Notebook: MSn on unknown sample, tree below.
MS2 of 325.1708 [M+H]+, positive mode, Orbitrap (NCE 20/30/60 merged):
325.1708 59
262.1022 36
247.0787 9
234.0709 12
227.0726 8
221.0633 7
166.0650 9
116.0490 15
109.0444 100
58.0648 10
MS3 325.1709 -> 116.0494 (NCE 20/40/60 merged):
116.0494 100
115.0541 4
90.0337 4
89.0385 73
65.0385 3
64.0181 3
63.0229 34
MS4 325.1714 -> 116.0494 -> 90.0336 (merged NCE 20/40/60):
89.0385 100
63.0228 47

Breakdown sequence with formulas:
C20H22FN2O+ -(C12H16FNO)-> C8H6N+ -(C2H2)-> C6H4N+
Q: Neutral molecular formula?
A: C20H21FN2O
Q: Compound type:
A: Phenylbutylamines
Q: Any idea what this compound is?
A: Escitalopram
Q: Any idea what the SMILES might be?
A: CN(C)CCCC1(c2ccc(F)cc2)OCc2cc(C#N)ccc21
